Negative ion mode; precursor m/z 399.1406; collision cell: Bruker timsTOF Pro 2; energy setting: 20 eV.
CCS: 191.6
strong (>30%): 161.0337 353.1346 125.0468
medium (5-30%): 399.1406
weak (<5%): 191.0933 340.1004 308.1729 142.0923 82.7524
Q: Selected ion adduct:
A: [M+HCOO]-
Q: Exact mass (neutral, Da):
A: 354.1416
Q: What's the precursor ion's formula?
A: C16H18F3N6O3-
Q: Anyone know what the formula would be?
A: C15H17F3N6O
Q: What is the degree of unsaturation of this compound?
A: 9
Q: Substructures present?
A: amide, aniline nitrogen, pyridine, piperidine, imidazole, trifluoromethyl
Q: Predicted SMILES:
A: NC(=O)c1ncn(C2CCN(c3ccnc(C(F)(F)F)c3)CC2)c1N
